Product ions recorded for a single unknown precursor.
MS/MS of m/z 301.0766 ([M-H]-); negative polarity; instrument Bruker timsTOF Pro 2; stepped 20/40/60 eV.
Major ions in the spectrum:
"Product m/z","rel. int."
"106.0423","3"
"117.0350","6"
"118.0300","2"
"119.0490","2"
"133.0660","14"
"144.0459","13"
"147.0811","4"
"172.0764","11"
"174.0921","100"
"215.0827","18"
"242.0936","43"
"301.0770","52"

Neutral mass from [M-H]-: 301.0766 + 1.0073 = 302.0839 Da.
Considering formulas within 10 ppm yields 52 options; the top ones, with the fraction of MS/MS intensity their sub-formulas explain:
C14H14N4O2S +0.4 ppm, 100%
C12H16FN2O4P +2.3 ppm, 100%
C9H15ClN8S +3.3 ppm, 100%
C15H15N2O3P +6.1 ppm, 100%
Fragment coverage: C14H14N4O2S equals C9H15ClN8S. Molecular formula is C14H14N4O2S (+0.4 ppm, RDBE 10).
Annotated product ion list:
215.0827 C12H11N2O2-, loss of C2H2N2S
174.0921 C11H12NO-, loss of C3HN3OS
172.0764 C11H10NO-, loss of C3H3N3OS
133.0660 C9H9O-, loss of C5H4N4OS
117.0350 C8H5O-, loss of C6H8N4OS
The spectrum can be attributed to 1-[1-(1-benzofuran-2-yl)ethyl]-1-methyl-3-(1,3,4-thiadiazol-2-yl)urea, C14H14N4O2S, CC(c1cc2ccccc2o1)N(C)C(=O)Nc1nncs1.
